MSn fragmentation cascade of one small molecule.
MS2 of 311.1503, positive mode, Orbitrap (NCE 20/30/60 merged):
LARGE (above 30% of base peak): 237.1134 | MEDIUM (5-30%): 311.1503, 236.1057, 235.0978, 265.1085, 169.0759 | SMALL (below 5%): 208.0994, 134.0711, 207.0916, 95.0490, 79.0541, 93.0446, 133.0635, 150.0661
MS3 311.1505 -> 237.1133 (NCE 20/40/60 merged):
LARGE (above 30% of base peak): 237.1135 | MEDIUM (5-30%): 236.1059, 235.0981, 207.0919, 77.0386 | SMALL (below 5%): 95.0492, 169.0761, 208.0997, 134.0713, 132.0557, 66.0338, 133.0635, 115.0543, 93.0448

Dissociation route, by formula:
C17H19N4O2+ -(C3H6O2)-> C14H13N4+
Q: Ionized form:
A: [M+H]+
Q: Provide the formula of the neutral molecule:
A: C17H18N4O2
Q: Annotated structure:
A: CCOC(C(=O)Nc1cnc2n[nH]c(C)c2c1)c1ccccc1
Q: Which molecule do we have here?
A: 2-ethoxy-N-{3-methyl-1H-pyrazolo[3,4-b]pyridin-5-yl}-2-phenylacetamide
